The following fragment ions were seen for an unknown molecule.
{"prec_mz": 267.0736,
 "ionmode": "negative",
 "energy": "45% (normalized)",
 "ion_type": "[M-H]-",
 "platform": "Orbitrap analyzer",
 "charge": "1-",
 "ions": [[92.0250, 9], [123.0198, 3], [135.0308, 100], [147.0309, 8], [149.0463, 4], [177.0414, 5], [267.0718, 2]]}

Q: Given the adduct [M-H]-, what is the neutral mass? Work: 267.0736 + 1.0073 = 268.0809 Da.
The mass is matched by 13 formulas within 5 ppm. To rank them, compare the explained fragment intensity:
C10H12N4O5 +0.4 ppm, 100%
C11H16N4S2 -2.8 ppm, 94%
C11H8N8O -4.6 ppm, 94%
C10H20O4S2 +2.1 ppm, 91%
C6H8F4N8 +0.3 ppm, 10%
Only C10H12N4O5 explains m/z 177.0414, assigning it to C7H5N4O2-; C11H16N4S2 does not.
Scoring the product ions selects C10H12N4O5 (mass error +0.4 ppm, RDBE 7).
Sub-formulas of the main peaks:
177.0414 C7H5N4O2-, loss of C3H6O3
149.0463 C6H5N4O-, loss of C4H6O4
147.0309 C6H3N4O-, loss of C4H8O4
135.0308 C5H3N4O-, loss of an anhydropentose (C5H8O4)
Which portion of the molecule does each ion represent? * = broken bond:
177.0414 *C(O)C(*)n1ncc2c(O)ncnc21
149.0463 *C(*)n1ncc2c(O)ncnc21
147.0309 *C(*)n1ncc2c(O)ncnc21
135.0308 *n1ncc2c(O)ncnc21
Which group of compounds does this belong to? Pyrazolo3,4-dpyrimidine glycosides
These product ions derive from OCC1OC(n2ncc3c(O)ncnc32)C(O)C1O, molecular formula C10H12N4O5.
